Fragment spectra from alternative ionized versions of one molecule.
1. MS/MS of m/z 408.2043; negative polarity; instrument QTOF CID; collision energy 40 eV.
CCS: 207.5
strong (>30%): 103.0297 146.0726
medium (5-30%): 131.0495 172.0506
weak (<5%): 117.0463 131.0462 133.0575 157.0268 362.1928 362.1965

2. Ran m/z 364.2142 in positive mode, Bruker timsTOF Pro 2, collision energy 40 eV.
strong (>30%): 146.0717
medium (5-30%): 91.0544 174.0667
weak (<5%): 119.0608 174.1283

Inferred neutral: 363.2061 from 408.2043 as [M+HCOO]-, 363.2069 from 364.2142 as [M+H]+
Empirical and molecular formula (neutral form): C21H25N5O. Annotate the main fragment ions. from the [M+H]+ precursor, 174.1283 C12H16N+; 174.0667 C9H8N3O+; 146.0717 C8H8N3+; 91.0544 C7H7+. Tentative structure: C1CN(Cc2ccccc2)CCC1NC(=O)CN(C)c1ccc(C#N)cn1.
